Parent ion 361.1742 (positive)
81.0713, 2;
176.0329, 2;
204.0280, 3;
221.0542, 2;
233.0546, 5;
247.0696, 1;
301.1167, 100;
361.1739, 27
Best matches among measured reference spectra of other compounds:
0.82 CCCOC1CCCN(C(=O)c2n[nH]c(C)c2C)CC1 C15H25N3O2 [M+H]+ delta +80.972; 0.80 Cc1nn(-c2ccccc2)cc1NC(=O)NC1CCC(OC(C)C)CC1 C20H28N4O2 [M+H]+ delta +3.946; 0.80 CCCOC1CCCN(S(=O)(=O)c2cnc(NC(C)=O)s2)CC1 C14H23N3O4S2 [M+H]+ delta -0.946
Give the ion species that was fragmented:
[M+H]+
MONOISOTOPIC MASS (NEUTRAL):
360.1661
Candidate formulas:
C13H29ClN2O7 (+1.7 ppm), C17H23F3N2O3 (+2.3 ppm), C13H30FN2O4PS (+5.9 ppm), C14H25ClF4N4 (-9.6 ppm); 69 CHNOPSFCl formulas within 10 ppm
Neutral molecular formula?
C17H23F3N2O3
Functional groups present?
amide; pyridine; trifluoromethyl
Top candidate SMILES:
CCCOC1CCCN(C(=O)c2cccc(OCC(F)(F)F)n2)CC1
Which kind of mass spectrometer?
Bruker timsTOF Pro 2
Which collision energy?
20 eV
Collision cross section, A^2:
177.0
